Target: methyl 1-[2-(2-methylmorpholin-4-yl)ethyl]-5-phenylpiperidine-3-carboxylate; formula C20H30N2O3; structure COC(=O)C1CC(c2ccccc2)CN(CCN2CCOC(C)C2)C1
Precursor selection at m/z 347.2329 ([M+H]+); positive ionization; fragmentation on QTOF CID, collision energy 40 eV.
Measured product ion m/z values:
strong (>30%): 128.1075 246.1496
medium (5-30%): 91.0549 117.0705 143.0860 186.1286
weak (<5%): 84.0815 98.0970 128.0636 155.0936 214.1237
CCS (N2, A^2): 183.2
